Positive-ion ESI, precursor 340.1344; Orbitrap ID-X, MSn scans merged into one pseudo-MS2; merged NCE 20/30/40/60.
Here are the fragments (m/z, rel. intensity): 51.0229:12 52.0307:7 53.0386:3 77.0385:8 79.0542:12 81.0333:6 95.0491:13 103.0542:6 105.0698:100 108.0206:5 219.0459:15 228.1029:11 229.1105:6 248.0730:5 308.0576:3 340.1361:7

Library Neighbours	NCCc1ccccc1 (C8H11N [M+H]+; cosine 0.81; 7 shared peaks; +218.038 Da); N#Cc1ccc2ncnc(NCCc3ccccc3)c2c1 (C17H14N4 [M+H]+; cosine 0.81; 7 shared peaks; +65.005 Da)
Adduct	[M+H]+
Formula	C20H18FNO3
Fragments	219.0459 C12H8FO3+; 105.0698 C8H9+; 95.0491 C6H7O+; 79.0542 C6H7+; 51.0229 C4H3+
Rdbe	12
Smiles	Cc1ccc(CNC(=O)c2ccc(COc3ccc(F)cc3)o2)cc1
